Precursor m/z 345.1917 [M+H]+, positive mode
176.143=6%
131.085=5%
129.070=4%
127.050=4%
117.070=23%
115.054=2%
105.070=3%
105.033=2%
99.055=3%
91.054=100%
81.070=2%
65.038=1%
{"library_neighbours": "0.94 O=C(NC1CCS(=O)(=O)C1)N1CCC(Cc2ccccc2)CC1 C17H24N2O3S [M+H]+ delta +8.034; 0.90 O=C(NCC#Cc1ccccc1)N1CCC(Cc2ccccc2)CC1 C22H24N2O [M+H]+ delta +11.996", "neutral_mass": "344.1848", "formula": "C18H24N4O3", "diagnostic_ions": "91.054 = benzyl/tropylium", "groups": "imide; urea; benzene ring; piperidine", "smiles": "O=C(NCCN1C(=O)CNC1=O)N1CCC(Cc2ccccc2)CC1", "instrument": "Orbitrap ID-X", "collision_energy": "NCE 60%"}
